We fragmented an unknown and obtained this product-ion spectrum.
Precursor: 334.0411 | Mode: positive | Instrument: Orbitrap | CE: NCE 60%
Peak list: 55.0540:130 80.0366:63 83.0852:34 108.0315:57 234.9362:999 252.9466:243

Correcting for [M+H]+, the parent compound comes out at 334.0411 - 1.0073 = 333.0338 Da.
The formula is C11H16IN3O (0.0 ppm, RDBE 5).
Breaking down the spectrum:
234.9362 C5H4IN2O+, loss of C6H13N
108.0315 C5H4N2O+, loss of C6H13IN
83.0852 C6H11+, loss of C5H6IN3O
80.0366 C4H4N2+, loss of C7H13INO
55.0540 C4H7+, loss of C7H10IN3O
Explained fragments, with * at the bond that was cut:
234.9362 *C(=O)c1nn(C)cc1I
108.0315 *C(=O)c1nn(C)cc1*
83.0852 *C1CCCCC1
80.0366 *c1cn(C)nc1*
The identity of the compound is Cn1cc(I)c(C(=O)NC2CCCCC2)n1, formula C11H16IN3O.
